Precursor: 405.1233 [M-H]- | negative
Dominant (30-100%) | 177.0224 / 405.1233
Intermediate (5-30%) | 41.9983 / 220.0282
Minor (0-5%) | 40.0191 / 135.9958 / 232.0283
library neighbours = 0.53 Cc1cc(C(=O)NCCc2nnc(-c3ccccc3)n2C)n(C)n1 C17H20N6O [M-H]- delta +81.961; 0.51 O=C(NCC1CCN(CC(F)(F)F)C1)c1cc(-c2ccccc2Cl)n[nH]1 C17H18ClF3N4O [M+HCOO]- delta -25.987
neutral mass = 406.1309
formula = C21H19ClN6O
diagnostic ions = 41.9983 = cyanate
smiles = O=C(c1cc(-c2ccc(Cl)cc2)n[nH]1)N1CCCC(c2nnc3ccccn23)C1
instrument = Orbitrap ID-X, MSn scans merged into one pseudo-MS2
collision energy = NCE 20/40/45/60 merged
